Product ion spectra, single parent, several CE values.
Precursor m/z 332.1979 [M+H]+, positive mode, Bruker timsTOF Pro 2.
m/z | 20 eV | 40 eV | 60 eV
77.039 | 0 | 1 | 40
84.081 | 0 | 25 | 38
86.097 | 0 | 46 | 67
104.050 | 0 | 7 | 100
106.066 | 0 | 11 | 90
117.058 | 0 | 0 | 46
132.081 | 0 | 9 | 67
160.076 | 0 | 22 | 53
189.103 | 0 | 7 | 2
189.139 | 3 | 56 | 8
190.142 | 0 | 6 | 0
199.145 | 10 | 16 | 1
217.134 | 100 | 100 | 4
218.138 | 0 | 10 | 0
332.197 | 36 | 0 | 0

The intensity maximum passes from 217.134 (C13H17N2O+) at low energy to 104.050 (C7H6N+) at high energy.
Q: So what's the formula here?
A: C18H25N3O3
Q: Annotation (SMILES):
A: C1CC(N(CC)CC(=O)N2CCOCC2)C(=O)N1c1ccccc1
